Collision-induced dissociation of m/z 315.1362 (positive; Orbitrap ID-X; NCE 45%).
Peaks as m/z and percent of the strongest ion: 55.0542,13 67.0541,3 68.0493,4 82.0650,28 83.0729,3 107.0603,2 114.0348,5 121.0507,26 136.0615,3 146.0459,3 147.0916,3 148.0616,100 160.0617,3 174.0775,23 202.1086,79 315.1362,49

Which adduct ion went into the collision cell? [M+H]+. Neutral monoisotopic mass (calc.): 314.1291. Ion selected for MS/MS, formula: C15H16FN6O+. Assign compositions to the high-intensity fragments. 202.1086 C10H12N5+; 148.0616 C6H6N5+; 82.0650 C5H8N+. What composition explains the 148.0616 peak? C6H6N5+. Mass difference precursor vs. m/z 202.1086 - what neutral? C5H4FNO. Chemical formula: C15H15FN6O. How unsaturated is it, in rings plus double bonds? 11. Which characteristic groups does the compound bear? aniline nitrogen; pyridine; pyrrolidine; aryl fluoride. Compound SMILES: Fc1ccc(OCC2CCN(c3ccc4nncn4n3)C2)nc1.
